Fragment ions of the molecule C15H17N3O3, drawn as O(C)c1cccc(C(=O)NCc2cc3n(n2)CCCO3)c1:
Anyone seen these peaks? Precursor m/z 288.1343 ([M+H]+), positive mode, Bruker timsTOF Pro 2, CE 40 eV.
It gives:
77.0388 92 C6H5+
92.0260 34 C4H2N3+
107.0498 178 C7H7O+
135.0448 232 C8H7O2+
137.0717 999 C7H9N2O+
CCS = 169.9
